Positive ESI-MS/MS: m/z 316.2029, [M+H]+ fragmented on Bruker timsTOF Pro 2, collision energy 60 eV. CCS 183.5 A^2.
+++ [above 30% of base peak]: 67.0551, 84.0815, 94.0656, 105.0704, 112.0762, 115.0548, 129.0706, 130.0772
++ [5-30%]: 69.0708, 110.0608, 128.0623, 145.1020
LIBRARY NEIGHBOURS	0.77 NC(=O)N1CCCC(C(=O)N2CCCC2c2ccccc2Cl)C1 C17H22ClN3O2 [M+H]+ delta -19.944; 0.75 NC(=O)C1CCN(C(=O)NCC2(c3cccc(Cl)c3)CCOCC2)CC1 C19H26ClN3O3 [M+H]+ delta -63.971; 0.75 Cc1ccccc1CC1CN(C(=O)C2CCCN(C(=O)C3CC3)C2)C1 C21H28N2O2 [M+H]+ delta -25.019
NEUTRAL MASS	315.1947
FORMULA	C18H25N3O2
RDBE	8
GROUPS	amide; urea; benzene ring; piperidine
SMILES	Cc1ccc(C2CC2NC(=O)N2CCC(C(N)=O)CC2)cc1C
